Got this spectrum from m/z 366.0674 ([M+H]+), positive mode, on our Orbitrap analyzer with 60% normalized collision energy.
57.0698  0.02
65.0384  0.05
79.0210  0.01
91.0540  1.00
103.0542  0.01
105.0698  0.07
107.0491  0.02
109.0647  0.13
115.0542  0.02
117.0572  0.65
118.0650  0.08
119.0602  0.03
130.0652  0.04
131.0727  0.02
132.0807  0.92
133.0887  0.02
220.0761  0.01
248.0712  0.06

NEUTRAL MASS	365.0601
CANDIDATE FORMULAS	C16H16ClN3O3S (+0.1 ppm), C11H19ClF3N3OS2 (-2.4 ppm), C16H19Cl2F2NS (+4.9 ppm); 69 CHNOPSFCl formulas within 5 ppm
FORMULA	C16H16ClN3O3S
FRAGMENTS	132.0807 C9H10N+, 117.0572 C8H7N+, 91.0540 C7H7+
RDBE	10
SMILES	CC1Cc2ccccc2N1NC(=O)c1ccc(Cl)c(S(N)(=O)=O)c1
NAME	Indapamide
